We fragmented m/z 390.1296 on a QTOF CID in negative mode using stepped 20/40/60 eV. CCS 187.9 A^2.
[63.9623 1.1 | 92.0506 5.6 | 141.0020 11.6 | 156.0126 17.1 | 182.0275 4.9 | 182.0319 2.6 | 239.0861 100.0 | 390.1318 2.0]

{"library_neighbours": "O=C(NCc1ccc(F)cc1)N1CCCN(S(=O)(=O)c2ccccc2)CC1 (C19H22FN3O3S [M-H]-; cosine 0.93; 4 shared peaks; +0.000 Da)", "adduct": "[M-H]-", "candidate_formulas": "C19H22FN3O3S (+0.7 ppm), C12H27FN3O6PS (+6.8 ppm), C13H29NO8S2 (+8.7 ppm); 125 CHNOPSFCl formulas within 10 ppm", "formula": "C19H22FN3O3S", "fragments": "239.0861 C11H15N2O2S-; 182.0275 C8H8NO2S-; 156.0126 C6H6NO2S-; 141.0020 C6H5O2S-; 92.0506 C6H6N-", "name": "4-(benzenesulfonyl)-N-[(3-fluorophenyl)methyl]-1,4-diazepane-1-carboxamide", "smiles": "O=C(NCc1cccc(F)c1)N1CCCN(S(=O)(=O)c2ccccc2)CC1"}
